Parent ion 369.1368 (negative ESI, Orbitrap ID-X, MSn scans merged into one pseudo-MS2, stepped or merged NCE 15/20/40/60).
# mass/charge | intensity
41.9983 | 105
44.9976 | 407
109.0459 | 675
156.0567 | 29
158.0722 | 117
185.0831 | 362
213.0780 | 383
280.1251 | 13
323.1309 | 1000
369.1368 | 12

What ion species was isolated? [M+HCOO]-. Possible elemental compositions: C18H17FN4O (-0.1 ppm), C12H25ClN4O2S (-0.2 ppm), C20H21ClN2 (-2.2 ppm), C13H17F5N4 (+3.9 ppm); 22 CHNOPSFCl formulas within 5 ppm. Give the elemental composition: C18H17FN4O. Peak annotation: 323.1309 C18H16FN4O-; 213.0780 C11H9N4O-; 109.0459 C7H6F-. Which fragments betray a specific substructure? 41.9983 = cyanate. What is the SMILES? Cn1nccc1-c1cncc(CNC(=O)Cc2ccc(F)cc2)c1.
